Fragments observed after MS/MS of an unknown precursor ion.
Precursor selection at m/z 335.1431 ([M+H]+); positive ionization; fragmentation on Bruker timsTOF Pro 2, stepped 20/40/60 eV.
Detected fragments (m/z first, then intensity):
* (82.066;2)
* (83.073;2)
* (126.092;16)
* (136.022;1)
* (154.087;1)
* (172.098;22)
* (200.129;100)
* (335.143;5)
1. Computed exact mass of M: 334.1351
2. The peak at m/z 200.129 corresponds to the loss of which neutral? C7H5NS
3. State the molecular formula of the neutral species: C17H22N2O3S
4. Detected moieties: ester, alcohol, tertiary amine, benzene ring, pyrrolidine, thiazole
5. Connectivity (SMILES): CCOC(=O)C(C)(O)CN1CCCC1c1nc2ccccc2s1
